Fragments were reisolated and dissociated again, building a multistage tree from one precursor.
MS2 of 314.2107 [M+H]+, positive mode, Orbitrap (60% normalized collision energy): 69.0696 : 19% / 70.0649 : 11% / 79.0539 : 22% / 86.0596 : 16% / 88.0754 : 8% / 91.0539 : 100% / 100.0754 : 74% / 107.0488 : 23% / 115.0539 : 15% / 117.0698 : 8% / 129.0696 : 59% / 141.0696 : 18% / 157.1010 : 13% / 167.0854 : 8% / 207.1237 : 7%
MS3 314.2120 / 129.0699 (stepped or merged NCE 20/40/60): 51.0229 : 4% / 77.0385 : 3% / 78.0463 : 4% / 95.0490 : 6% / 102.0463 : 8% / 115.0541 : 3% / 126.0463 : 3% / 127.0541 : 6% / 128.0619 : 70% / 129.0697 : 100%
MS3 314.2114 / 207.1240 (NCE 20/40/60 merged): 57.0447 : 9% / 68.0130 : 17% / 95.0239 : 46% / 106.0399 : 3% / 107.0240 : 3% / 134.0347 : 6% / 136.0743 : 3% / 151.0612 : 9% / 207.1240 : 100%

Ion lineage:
C20H28NO2+, minus C10H19NO2 gives C10H9+
C20H28NO2+, minus C8H11 gives C12H17NO2+
What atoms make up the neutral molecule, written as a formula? C20H27NO2. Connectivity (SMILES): OC(CC#CCN1CCOCC1)(c1ccccc1)C1CCCC1.
